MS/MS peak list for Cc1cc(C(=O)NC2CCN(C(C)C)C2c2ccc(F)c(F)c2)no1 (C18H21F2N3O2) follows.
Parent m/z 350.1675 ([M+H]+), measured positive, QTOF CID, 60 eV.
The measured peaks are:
# major
110.024 [C5H4NO2+]; 145.046; 165.051 [C10H7F2+]; 164.044; 127.036 [C7H5F2+]; 182.078 [C10H10F2N+]; 153.052 [C9H7F2+]; 133.046
CCS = 184.0
